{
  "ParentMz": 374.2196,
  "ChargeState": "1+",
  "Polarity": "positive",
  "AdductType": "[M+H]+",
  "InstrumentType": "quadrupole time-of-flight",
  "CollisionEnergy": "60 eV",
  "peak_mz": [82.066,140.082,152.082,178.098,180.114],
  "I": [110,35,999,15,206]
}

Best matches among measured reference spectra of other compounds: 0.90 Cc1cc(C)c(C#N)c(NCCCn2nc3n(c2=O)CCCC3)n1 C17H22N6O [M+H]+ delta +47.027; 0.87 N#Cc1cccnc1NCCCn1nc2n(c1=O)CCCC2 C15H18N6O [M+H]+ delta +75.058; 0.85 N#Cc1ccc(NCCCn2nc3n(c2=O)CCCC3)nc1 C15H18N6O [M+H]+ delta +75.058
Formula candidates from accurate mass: C19H27N5O3 (+2.5 ppm), C16H33F2NO4S (+6.7 ppm), C19H30ClF2N3 (+7.2 ppm), C12H32N5O6P (+8.9 ppm), C17H26F3N5O (+9.1 ppm); 43 CHNOPSFCl formulas within 10 ppm
Empirical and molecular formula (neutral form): C19H27N5O3
Write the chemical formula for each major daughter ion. 180.114 C9H14N3O+; 152.082 C7H10N3O+; 140.082 C6H10N3O+
Structure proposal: Cc1cccc(OCCNC(=O)NCCCn2nc3n(c2=O)CCCC3)c1
